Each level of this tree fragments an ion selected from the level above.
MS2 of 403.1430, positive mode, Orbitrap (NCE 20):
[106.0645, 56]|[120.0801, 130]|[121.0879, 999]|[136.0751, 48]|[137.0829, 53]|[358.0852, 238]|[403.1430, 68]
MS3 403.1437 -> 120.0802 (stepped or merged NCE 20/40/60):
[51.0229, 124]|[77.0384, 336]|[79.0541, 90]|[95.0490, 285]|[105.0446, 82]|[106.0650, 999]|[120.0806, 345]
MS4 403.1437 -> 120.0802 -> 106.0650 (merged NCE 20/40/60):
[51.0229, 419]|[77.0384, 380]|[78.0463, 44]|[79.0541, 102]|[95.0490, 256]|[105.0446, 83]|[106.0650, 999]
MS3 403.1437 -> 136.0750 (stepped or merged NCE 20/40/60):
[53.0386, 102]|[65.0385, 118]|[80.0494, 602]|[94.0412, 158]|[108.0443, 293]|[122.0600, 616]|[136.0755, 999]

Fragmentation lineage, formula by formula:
C19H23N4O4S+ -(C11H13N3O4S)-> C8H10N+ -(CH2)-> C7H8N+
1. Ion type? [M+H]+
2. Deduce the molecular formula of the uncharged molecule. C19H22N4O4S
3. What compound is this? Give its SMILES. c1(-c2[nH]ncc2C(=O)N(C)C)cc(S(=O)(=O)N(CC)c2ccccc2)c(C)o1
4. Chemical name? 5-{4-[ETHYL(PHENYL)SULFAMOYL]-5-METHYLFURAN-2-YL}-N,N-DIMETHYL-1H-PYRAZOLE-4-CARBOXAMIDE
